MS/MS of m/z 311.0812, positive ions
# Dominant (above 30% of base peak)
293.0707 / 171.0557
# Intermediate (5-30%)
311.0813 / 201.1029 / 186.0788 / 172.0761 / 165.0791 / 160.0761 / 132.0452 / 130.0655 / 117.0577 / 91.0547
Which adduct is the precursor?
[M+H]+
Exact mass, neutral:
310.0736
What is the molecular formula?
C12H14N4O4S
From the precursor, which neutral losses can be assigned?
H2O (water) to 293.0707
Tentative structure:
CCc1ccc(NS(=O)(=O)c2cnnn2C)c(C(=O)O)c1
Which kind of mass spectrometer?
Bruker timsTOF Pro 2
CE:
stepped 20/40/60 eV
Collision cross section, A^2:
166.5
